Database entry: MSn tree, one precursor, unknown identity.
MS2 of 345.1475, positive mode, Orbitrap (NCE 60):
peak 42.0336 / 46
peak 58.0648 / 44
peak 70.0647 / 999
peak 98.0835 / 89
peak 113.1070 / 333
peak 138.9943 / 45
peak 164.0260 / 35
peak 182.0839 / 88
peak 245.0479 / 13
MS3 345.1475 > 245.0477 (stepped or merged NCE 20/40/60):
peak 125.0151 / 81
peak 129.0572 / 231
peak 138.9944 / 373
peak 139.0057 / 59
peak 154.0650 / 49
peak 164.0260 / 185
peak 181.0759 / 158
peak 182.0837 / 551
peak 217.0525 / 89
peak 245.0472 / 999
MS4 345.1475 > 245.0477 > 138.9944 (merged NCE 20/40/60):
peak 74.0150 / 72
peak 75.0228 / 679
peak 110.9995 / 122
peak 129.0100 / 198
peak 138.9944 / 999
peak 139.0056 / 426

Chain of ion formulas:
C18H22ClN4O+ -(C5H12N2)-> C13H10ClN2O+
The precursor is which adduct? [M+H]+
Give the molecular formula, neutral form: C18H21ClN4O
Q: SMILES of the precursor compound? CN1CCN(CC(C#N)Cc2cc(-c3ccccc3Cl)on2)CC1
